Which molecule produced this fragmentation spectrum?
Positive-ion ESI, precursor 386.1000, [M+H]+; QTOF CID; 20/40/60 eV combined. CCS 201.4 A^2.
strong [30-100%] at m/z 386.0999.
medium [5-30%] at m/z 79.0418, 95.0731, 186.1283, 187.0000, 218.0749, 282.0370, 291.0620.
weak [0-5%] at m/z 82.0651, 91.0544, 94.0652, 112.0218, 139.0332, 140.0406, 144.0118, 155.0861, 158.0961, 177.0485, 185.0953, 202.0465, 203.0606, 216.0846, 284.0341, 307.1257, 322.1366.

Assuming [M+H]+, subtracting the adduct gives 386.1000 - 1.0073 = 385.0927 Da for the neutral.
The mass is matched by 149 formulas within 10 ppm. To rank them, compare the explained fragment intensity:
C10H21FN7O2PS2 +1.9 ppm, 100%
C19H19N3O2S2 +2.2 ppm, 100%
C16H20FN3O3S2 -0.7 ppm, 90%
C14H14F3N7OS -1.4 ppm, 86%
C13H18F3N3O5S +2.1 ppm, 84%
Equal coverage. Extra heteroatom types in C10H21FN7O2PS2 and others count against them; C19H19N3O2S2 stands (+2.2 ppm, RDBE 12).
Product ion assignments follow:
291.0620 C14H15N2OS2+, loss of C5H5NO
187.0000 C6H7N2OS2+, loss of C13H13NO
140.0406 C6H8N2S+, loss of C13H12NO2S
139.0332 C6H7N2S+, loss of C13H13NO2S
79.0418 C5H5N+, loss of C14H15N2O2S2
Cleaved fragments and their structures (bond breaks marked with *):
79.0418 *c1cccnc1
This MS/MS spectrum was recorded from CN(c1nc2c(s1)CC(c1ccccc1)CC2)S(=O)(=O)c1cccnc1, which has the formula C19H19N3O2S2.
